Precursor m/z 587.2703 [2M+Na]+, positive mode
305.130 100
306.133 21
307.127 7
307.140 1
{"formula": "C14H22N2O2S", "instrument": "Bruker timsTOF Pro 2", "collision_energy": "20 eV", "ccs": "243.6"}
